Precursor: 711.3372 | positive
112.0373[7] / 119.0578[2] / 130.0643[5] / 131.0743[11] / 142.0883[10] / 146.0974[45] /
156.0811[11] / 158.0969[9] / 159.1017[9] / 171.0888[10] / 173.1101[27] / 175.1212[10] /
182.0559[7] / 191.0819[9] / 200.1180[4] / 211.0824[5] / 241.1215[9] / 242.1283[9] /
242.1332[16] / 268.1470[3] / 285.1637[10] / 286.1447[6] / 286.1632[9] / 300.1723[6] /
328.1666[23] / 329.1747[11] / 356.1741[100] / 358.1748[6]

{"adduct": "[2M+H]+", "formula": "C18H21N5O3", "precursor_ion": "C36H43N10O6+", "fragments": "173.1101 C11H13N2+, 156.0811 C11H10N+, 146.0974 C10H12N+", "rdbe": "11", "groups": "amide, alcohol, pyridine", "name": "(3S,4R)-4-(4-{6-methyl-1',2',3',6'-tetrahydro-[3,4'-bipyridine]-1'-carbonyl}-1H-1,2,3-triazol-1-yl)oxolan-3-ol", "smiles": "Cc1ccc(C2=CCN(C(=O)c3cn(C4COCC4O)nn3)CC2)cn1", "instrument": "Bruker timsTOF Pro 2", "collision_energy": "60 eV", "ccs": "255.7"}
